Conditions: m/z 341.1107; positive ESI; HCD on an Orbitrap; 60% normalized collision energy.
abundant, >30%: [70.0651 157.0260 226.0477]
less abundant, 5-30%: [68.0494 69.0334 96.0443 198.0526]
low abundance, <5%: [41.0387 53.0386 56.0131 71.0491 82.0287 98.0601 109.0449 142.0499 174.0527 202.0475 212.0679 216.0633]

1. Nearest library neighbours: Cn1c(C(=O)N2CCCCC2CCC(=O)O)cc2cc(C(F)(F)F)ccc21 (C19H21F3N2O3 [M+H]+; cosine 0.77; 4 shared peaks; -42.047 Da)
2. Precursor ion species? [M+H]+
3. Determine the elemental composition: C16H15F3N2O3
4. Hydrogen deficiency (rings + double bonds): 9
5. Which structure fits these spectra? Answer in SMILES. Cn1c(C(=O)N2CCC(C(=O)O)C2)cc2cc(C(F)(F)F)ccc21
